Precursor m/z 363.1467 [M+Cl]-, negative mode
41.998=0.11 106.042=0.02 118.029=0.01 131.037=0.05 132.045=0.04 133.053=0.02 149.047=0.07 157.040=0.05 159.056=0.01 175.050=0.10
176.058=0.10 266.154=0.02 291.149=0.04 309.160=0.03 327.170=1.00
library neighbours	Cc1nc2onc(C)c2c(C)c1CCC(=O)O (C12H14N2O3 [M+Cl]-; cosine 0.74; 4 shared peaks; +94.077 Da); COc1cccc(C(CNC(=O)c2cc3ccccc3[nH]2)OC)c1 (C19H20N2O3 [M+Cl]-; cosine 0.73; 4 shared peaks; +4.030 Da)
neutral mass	328.1787
formula	C19H24N2O3
precursor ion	C19H24ClN2O3-
fragments	327.170 C19H23N2O3-; 176.058 C9H8N2O2-; 175.050 C9H7N2O2-; 157.040 C9H5N2O-; 41.998 CNO-
class	Benzoic acids and derivatives
groups	amide; phenol; alcohol; secondary amine; benzene ring
smiles	CC(CCc1ccccc1)NCC(O)c1ccc(O)c(C(N)=O)c1
name	labetalol
instrument	Orbitrap ID-X
collision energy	stepped or merged NCE 15/20/60
